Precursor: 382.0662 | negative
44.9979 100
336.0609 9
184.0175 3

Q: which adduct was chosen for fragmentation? [M+HCOO]-. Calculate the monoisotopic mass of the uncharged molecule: 337.0677. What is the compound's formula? C16H20BrNO2. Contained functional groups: amide, benzene ring, aryl bromide. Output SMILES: O=C(Cc1ccc(Br)cc1)NC1CCC12CCOCC2. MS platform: Orbitrap ID-X. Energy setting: 15% (normalized).
